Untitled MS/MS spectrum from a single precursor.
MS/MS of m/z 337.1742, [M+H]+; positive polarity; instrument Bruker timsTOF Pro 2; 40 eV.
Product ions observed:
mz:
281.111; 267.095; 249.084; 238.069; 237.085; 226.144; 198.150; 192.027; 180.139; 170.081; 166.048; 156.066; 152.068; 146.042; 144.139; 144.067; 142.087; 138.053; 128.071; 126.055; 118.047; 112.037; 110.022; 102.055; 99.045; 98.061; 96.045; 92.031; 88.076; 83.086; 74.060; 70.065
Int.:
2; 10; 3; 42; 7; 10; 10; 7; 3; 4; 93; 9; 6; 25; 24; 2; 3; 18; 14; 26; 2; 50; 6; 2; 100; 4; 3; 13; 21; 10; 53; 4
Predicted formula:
C15H23F3N2O3
Deduced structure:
CC(C)(C)C1CN(C(=O)C2CC(=O)N(CC(F)(F)F)C2)CCO1
